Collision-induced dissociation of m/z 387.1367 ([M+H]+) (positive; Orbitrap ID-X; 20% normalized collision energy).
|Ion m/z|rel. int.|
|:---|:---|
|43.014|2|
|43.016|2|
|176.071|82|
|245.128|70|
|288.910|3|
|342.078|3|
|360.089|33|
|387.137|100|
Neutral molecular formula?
C20H22N2O4S
Exercise: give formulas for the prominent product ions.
245.128 C14H17N2O2+; 176.071 C10H10NO2+
Identify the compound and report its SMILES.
CN(C)C(=O)c1cccc(C(=O)NC2CC(S(=O)(=O)c3ccccc3)C2)c1
Proper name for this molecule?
N1,N1-dimethyl-N3-[(1r,3r)-3-(benzenesulfonyl)cyclobutyl]benzene-1,3-dicarboxamide
